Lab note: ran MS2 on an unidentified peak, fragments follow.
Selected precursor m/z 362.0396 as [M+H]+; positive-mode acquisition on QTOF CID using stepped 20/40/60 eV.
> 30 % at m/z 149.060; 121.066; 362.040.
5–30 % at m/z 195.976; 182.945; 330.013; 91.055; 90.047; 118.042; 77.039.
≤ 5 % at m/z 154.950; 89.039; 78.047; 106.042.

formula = C17H16BrNO3
name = methyl 4-{[1-(2-bromophenyl)-N-methylformamido]methyl}benzoate
smiles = COC(=O)c1ccc(CN(C)C(=O)c2ccccc2Br)cc1
